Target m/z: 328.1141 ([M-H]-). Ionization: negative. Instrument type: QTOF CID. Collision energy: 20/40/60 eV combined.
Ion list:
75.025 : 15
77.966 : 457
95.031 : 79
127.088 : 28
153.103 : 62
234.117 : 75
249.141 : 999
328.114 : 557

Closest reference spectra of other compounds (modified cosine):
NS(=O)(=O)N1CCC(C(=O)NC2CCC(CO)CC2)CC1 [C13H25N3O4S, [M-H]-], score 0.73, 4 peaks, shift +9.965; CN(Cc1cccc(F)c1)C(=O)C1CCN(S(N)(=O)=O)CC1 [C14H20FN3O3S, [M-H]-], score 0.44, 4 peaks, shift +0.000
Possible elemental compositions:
C14H20FN3O3S (+1.3 ppm), C13H25ClFNO3S (-4.2 ppm), C15H21FNO4P (+6.5 ppm), C12H24ClNO7 (-8.4 ppm); 52 CHNOPSFCl formulas within 10 ppm
Suggest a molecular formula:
C14H20FN3O3S
Major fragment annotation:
249.141 C14H18FN2O-, 234.117 C13H15FN2O-, 153.103 C8H13N2O-, 95.031 C6H4F-, 77.966 NO2S-
In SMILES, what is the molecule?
CC(NC(=O)C1CCN(S(N)(=O)=O)CC1)c1cccc(F)c1
Compound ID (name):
N-[1-(3-fluorophenyl)ethyl]-1-sulfamoylpiperidine-4-carboxamide
